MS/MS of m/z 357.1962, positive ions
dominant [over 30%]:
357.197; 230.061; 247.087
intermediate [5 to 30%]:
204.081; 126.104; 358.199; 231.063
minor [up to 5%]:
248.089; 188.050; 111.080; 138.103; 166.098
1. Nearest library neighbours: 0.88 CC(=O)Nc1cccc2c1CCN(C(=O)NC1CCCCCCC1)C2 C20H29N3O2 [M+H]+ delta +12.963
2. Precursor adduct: [M+H]+
3. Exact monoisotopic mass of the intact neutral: 356.1882
4. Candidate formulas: C16H28N4O3S (+2.0 ppm), C10H29N8O2PS (+4.9 ppm), C15H31Cl2FN4 (-5.8 ppm), C16H31ClF2N2S (+6.9 ppm), C11H26F2N8OS (-8.2 ppm); 48 CHNOPSFCl formulas within 10 ppm
5. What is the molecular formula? C16H28N4O3S
6. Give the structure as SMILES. CC(C)c1nnc(S(=O)(=O)CC(=O)NC2CCCCCCC2)n1C
7. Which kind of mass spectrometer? Bruker timsTOF Pro 2
8. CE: stepped 20/40/60 eV
9. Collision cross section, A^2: 190.0
